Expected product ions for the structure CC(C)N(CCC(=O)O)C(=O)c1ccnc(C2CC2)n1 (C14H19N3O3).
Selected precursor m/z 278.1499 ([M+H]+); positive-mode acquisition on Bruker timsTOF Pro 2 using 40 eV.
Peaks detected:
176.0823: 22 "C9H10N3O+" / 164.0824: 13 "C8H10N3O+" / 147.0558: 3 "C8H7N2O+" / 146.0719: 4 "C8H8N3+" / 121.0766: 100 "C7H9N2+" / 119.0610: 85 "C7H7N2+" / 118.0531: 3 "C7H6N2+" / 94.0657: 4 "C6H8N+" / 92.0501: 5 "C6H6N+"
CCS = 166.1
